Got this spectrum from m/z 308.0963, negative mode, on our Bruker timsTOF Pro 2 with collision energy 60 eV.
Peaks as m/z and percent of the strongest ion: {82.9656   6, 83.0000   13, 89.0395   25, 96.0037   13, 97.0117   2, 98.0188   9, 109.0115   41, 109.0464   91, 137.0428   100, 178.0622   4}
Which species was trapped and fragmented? [M-H]-. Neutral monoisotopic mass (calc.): 309.1035. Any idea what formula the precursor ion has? C15H18NO4S-. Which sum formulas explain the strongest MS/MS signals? 137.0428 C8H9S-; 109.0115 C6H5S-; 98.0188 C5H6S-; 96.0037 C5H4S-; 83.0000 C3HNO2-. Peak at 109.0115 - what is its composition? C6H5S-. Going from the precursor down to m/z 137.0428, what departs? C7H9NO4. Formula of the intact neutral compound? C15H19NO4S. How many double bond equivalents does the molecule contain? 7. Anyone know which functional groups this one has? carboxylic acid, amide, morpholine, thiophene. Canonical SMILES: O=C(O)CC1COCCN1C(=O)c1csc2c1CCCC2.
